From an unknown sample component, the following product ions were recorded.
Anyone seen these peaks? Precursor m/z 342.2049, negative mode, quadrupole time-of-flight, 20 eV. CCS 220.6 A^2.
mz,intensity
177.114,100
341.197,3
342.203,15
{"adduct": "[M-H]-", "precursor_ion": "C17H24N7O-", "formula": "C17H25N7O", "rdbe": "9", "smiles": "Cc1nccc(N2CCN(C(=O)Nc3cnn(CC(C)C)c3)CC2)n1", "name": "N-[1-(2-methylpropyl)-1H-pyrazol-4-yl]-4-(2-methylpyrimidin-4-yl)piperazine-1-carboxamide"}
